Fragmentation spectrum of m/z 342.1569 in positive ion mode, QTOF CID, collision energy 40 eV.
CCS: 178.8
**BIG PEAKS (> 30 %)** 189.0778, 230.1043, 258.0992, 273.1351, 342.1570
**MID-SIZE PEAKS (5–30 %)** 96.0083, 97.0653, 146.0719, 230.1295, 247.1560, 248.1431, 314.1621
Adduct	[M+H]+
Neutral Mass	341.1488
Precursor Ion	C17H20N5O3+
Fragments	314.1621 C16H20N5O2+; 273.1351 C14H17N4O2+; 258.0992 C12H12N5O2+; 247.1560 C13H19N4O+; 230.1295 C13H16N3O+; 230.1043 C11H12N5O+; 189.0778 C9H9N4O+; 96.0083 C4H2NO2+
Neutral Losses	CO (carbon monoxide) to 314.1621
Formula	C17H19N5O3
Rdbe	11
Groups	amide, pyrimidine
Smiles	C1COC(Cn2c(C)c(C)c3c(NC(=O)c4cocn4)ncnc32)C1
